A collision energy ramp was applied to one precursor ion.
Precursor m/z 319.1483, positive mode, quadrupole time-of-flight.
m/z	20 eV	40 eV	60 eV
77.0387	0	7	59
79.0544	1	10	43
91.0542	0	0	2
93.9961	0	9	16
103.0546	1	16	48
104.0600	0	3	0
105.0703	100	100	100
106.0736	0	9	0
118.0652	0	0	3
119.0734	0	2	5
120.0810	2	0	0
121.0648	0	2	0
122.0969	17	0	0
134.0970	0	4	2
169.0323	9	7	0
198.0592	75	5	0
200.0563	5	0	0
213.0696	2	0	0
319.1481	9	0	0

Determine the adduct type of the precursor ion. [M+H]+. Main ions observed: 198.0592 C9H12NO2S+; 122.0969 C8H12N+; 105.0703 C8H9+; 103.0546 C8H7+; 93.9961 CH4NO2S+; 79.0544 C6H7+; 77.0387 C6H5+. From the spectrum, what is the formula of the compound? C17H22N2O2S. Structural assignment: c1ccc(C)cc1CNC(C)c1cccc(S(=O)(=O)NC)c1.
